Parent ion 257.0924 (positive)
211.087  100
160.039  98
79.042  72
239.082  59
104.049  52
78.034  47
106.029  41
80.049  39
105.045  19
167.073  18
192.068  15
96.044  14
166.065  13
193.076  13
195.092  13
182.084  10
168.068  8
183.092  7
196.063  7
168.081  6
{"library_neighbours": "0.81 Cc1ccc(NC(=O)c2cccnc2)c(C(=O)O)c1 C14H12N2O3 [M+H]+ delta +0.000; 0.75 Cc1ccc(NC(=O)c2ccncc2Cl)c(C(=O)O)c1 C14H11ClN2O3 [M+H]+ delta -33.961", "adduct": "[M+H]+", "formula": "C14H12N2O3", "smiles": "Cc1cccc(C(=O)O)c1NC(=O)c1ccncc1", "instrument": "Orbitrap ID-X", "collision_energy": "60% (normalized)"}
